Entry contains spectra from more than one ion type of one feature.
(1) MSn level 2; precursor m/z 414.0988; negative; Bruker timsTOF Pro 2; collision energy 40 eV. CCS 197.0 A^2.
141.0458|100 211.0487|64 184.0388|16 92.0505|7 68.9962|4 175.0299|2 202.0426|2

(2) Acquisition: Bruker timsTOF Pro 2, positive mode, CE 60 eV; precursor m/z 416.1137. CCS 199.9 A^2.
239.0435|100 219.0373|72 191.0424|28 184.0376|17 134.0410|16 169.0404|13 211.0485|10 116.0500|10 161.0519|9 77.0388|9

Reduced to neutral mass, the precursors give 415.1061 from 414.0988 as [M-H]-; 415.1064 from 416.1137 as [M+H]+.
formula	C20H13F4N5O
fragments	from the [M-H]- precursor, 211.0487 C10H6F3N2-; 141.0458 C9H5N2-; 92.0505 C6H6N-; 68.9962 CF3-
smiles	O=C(Nc1ccc(-n2cccn2)c(F)c1)c1cnn(-c2ccccc2)c1C(F)(F)F
